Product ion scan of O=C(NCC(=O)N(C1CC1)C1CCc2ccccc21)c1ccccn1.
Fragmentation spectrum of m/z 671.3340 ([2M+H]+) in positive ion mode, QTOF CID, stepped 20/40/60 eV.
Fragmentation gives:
117.071 46 C9H9+
135.057 35
163.050 51 C8H7N2O2+
163.055 43
165.101 22 C9H13N2O+
203.084 23
220.110 100 C11H14N3O2+
336.172 11 C20H22N3O2+
